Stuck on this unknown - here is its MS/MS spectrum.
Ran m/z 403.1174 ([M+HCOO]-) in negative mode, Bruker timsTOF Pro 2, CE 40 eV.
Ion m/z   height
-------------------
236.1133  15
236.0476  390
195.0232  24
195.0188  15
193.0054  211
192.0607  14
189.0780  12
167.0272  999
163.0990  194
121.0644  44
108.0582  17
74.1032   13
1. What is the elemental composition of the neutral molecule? C18H19ClN4O2
2. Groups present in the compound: amide, benzene ring, aryl chloride
3. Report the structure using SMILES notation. C1CC(C(=O)N2CCn3c(nnc3C3CC3)C2)c2cc(Cl)ccc2O1
